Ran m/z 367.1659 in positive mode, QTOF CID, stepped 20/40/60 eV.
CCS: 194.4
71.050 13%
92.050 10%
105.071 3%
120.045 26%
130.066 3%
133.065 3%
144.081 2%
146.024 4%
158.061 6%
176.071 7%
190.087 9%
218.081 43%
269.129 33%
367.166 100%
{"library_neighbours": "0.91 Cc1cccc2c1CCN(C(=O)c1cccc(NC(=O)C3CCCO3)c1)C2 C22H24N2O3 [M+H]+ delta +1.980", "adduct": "[M+H]+", "neutral_mass": "366.1580", "formula": "C21H22N2O4", "smiles": "O=C(Nc1cccc(C(=O)N2CCc3ccc(O)cc3C2)c1)C1CCCO1"}
